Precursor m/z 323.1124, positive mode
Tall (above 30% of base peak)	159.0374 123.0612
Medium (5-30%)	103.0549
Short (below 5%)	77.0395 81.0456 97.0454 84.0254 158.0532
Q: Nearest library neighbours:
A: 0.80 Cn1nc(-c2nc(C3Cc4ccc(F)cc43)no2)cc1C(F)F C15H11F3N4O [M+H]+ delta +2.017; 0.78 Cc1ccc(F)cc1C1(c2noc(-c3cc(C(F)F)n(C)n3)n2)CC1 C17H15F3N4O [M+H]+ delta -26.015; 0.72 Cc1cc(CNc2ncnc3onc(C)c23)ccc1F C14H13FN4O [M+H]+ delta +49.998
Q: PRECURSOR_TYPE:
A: [M+H]+
Q: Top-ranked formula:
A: C15H13F3N4O
Q: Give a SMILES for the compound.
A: Cc1cccc(Cc2noc(-c3cc(C(F)F)n(C)n3)n2)c1F
Q: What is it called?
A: 5-[5-(difluoromethyl)-1-methyl-1H-pyrazol-3-yl]-3-[(2-fluoro-3-methylphenyl)methyl]-1,2,4-oxadiazole
Q: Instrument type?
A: Bruker timsTOF Pro 2
Q: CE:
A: 40 eV
Q: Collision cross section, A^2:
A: 170.1
